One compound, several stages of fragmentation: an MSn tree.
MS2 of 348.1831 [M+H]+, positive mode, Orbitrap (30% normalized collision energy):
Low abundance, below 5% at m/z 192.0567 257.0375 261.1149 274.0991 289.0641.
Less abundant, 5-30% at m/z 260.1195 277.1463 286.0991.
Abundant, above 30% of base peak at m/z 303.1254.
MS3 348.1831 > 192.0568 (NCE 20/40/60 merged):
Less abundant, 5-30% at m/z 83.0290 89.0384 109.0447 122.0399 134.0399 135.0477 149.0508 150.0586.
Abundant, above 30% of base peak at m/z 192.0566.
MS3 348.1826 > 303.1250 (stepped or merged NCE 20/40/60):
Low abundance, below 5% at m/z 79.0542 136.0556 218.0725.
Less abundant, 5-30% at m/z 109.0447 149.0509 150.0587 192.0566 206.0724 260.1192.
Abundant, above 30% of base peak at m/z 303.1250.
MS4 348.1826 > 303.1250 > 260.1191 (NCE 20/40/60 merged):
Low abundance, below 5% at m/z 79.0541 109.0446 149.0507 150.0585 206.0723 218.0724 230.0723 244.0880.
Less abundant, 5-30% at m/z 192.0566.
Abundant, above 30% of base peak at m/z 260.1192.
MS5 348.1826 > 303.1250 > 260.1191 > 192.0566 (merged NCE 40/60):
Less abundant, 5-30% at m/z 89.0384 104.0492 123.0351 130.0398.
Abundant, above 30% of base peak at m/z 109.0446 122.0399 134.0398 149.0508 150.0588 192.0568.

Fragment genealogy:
C17H23FN5O2+ -(C8H16N2O)-> C9H7FN3O+
C17H23FN5O2+ -(C2H7N)-> C15H16FN4O2+ -(CHNO)-> C14H15FN3O+ -(C5H8)-> C9H7FN3O+
Proposed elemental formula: C17H22FN5O2
Structure, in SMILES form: CCNC(=O)N1CCC(Cc2n[nH]c(=O)n2-c2ccccc2F)CC1
